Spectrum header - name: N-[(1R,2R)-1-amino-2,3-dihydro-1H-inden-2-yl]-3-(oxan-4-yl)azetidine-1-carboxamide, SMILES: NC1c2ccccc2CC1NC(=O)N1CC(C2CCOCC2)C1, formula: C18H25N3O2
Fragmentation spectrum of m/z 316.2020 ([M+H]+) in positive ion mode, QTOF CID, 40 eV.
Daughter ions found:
67.0558, 77 = C5H7+
77.0397, 109 = C6H5+
79.0553, 415 = C6H7+
81.0712, 204 = C6H9+
82.0299, 93 = C4H4NO+
83.0504, 174 = C5H7O+
91.0552, 252 = C7H7+
93.0710, 234 = C7H9+
95.0867, 999 = C7H11+
96.0818, 170 = C6H10N+
105.0708, 179 = C8H9+
107.0864, 279 = C8H11+
110.0612, 118 = C6H8NO+
110.0973, 132 = C7H12N+
122.0977, 125 = C8H12N+
123.0815, 98 = C8H11O+
132.0814, 107 = C9H10N+
138.0925, 294 = C8H12NO+
158.0612, 141 = C10H8NO+
168.1025, 989 = C9H14NO2+
